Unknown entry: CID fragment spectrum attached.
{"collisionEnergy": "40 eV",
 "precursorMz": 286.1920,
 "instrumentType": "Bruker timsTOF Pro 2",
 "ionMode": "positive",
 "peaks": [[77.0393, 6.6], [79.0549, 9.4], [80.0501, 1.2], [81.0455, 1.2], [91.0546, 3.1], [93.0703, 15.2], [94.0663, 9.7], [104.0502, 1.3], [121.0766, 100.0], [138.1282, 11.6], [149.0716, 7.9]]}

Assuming [M+H]+, subtracting the adduct gives 286.1920 - 1.0073 = 285.1847 Da for the neutral.
Mass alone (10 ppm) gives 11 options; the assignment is C17H23N3O, error +2.1 ppm, RDBE 8.
Can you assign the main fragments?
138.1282 C9H16N+, loss of C8H8N2O
121.0766 C7H9N2+, loss of C10H15NO
94.0663 C6H8N+, loss of C11H16N2O
93.0703 C7H9+, loss of C10H15N3O
79.0549 C6H7+, loss of C11H17N3O
Putative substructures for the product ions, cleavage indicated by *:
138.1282 *NCC1CC2C=CC1CC2
121.0766 *C1CCc2cn[nH]c2C1
93.0703 *CC1C=CC(*)CC1
79.0549 *C1C=CC(*)CC1
All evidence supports C17H23N3O with the connectivity O=C(NCC1CC2C=CC1CC2)C1CCc2cn[nH]c2C1.
